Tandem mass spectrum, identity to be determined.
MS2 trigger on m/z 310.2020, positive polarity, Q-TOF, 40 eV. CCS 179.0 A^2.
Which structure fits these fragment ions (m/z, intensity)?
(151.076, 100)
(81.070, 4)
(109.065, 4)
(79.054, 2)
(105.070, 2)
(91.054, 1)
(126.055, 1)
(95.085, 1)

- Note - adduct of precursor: [M+H]+
- Candidate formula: C17H27NO4
- Which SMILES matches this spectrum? Cc1oc(C(C)C)cc1C(=O)NC(CCO)C1CCOCC1
- Which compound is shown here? N-[3-hydroxy-1-(oxan-4-yl)propyl]-2-methyl-5-(propan-2-yl)furan-3-carboxamide
